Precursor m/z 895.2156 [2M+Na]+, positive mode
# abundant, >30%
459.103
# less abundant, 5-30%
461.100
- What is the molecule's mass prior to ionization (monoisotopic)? 436.1127
- Elemental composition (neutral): C20H24N2O5S2
- Which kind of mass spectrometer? Bruker timsTOF Pro 2
- Which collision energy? 60 eV
- Collision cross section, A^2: 285.6
